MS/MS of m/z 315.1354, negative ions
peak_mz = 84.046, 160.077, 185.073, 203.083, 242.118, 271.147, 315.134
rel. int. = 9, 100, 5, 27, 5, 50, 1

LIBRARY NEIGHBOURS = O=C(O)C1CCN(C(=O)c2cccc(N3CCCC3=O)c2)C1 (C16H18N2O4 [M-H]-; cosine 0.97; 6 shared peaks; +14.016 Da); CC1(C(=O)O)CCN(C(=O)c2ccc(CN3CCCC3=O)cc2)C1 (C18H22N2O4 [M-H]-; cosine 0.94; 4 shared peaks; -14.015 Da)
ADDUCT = [M-H]-
NEUTRAL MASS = 316.1423
FORMULA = C17H20N2O4
FRAGMENTS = 271.147 C16H19N2O2-, 242.118 C15H16NO2-, 203.083 C11H11N2O2-, 185.073 C11H9N2O-, 160.077 C10H10NO-, 84.046 C4H6NO-
NAME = 3-methyl-1-[3-(2-oxopyrrolidin-1-yl)benzoyl]pyrrolidine-3-carboxylic acid
SMILES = C1CC(C)(C(=O)O)CN1C(=O)c1cccc(N2CCCC2=O)c1
INSTRUMENT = Bruker timsTOF Pro 2
COLLISION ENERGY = 40 eV
CCS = 178.2
